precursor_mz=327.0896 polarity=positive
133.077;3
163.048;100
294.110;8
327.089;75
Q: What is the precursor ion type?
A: [M+H]+
Q: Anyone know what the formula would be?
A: C14H13F3N4S
Q: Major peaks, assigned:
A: 163.048 C6H6F3N2+
Q: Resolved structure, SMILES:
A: Cc1ccc2[nH]c(SCc3nccn3CC(F)(F)F)nc2c1
Q: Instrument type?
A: Bruker timsTOF Pro 2
Q: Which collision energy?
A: 20 eV
Q: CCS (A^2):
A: 168.6
